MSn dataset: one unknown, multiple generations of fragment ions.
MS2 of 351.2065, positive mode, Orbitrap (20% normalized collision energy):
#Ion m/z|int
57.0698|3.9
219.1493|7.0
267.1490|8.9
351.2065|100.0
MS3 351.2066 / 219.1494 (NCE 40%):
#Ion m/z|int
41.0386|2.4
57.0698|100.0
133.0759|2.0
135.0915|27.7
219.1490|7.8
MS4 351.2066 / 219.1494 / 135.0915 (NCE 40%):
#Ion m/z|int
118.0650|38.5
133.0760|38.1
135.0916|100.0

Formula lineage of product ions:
C22H27N2O2+, minus C9H8O gives C13H19N2O+, minus C5H8O gives C8H11N2+
1. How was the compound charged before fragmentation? [M+H]+
2. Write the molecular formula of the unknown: C22H26N2O2
3. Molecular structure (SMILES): c1cc(NC(=O)Cc2cccc(C)c2)cc2c1CCN2C(=O)C(C)(C)C
